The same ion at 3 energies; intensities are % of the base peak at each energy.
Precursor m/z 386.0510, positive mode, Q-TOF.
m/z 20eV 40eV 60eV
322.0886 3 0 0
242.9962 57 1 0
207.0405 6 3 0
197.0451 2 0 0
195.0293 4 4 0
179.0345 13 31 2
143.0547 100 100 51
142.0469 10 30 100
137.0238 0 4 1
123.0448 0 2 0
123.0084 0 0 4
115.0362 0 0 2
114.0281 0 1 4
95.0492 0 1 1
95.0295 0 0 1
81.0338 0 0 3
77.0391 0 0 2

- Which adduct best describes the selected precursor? [M+H]+
- Key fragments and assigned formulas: 242.9962 C9H7O6S+, 142.0469 C7H6F2N+
- Formula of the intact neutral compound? C16H13F2NO6S
- Write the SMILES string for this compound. CN(c1ccc(F)c(F)c1)S(=O)(=O)c1cc2c(c(C(=O)O)c1)OCCO2
